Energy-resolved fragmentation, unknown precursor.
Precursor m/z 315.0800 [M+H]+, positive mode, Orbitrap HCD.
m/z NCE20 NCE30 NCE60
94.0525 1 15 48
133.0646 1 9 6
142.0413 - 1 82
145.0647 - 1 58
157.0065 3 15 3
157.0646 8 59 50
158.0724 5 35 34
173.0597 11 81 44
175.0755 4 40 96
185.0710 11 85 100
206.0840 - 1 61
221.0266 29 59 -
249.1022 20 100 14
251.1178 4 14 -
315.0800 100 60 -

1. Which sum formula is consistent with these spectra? C16H14N2O3S
2. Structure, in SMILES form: COc1ccc2cc(S(=O)(=O)Nc3ccccn3)ccc2c1
